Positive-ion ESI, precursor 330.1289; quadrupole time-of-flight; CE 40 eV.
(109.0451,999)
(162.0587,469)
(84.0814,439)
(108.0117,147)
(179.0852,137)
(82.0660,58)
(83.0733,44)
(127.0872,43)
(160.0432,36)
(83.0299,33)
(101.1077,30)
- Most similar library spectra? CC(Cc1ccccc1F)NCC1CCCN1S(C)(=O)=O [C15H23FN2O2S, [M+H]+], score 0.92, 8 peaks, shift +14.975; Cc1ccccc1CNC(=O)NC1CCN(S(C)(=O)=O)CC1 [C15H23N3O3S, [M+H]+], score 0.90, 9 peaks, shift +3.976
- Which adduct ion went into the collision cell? [M+H]+
- Possible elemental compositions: C14H20FN3O3S (+2.1 ppm), C9H24ClN7S2 (-2.1 ppm), C15H21FNO4P (+7.3 ppm); 52 CHNOPSFCl formulas within 10 ppm
- What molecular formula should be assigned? C14H20FN3O3S
- Ring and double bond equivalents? 6
- Best-matching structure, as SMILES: CS(=O)(=O)N1CCC(CNC(=O)NCc2ccc(F)cc2)C1
- What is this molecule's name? 1-[(4-fluorophenyl)methyl]-3-[(1-methanesulfonylpyrrolidin-3-yl)methyl]urea
